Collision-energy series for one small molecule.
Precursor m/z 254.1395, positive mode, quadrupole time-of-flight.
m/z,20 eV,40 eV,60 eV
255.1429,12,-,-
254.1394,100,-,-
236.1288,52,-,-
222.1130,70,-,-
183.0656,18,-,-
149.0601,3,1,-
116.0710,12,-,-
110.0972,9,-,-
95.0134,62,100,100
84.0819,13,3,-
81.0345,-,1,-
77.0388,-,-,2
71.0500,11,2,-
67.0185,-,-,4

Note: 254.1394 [C13H20NO4+] is the top peak at low CE, replaced by 95.0134 [C5H3O2+] once the energy is high.
The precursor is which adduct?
[M+H]+
Annotate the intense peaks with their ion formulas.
236.1288 C13H18NO3+, 222.1130 C12H16NO3+, 183.0656 C9H11O4+, 116.0710 C5H10NO2+, 95.0134 C5H3O2+, 84.0819 C5H10N+, 71.0500 C4H7O+
Which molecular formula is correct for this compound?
C13H19NO4
Name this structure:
4-(furan-3-carbonyl)-6-(methoxymethyl)-2,2-dimethylmorpholine
Give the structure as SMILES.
COCC1CN(C(=O)c2ccoc2)CC(C)(C)O1
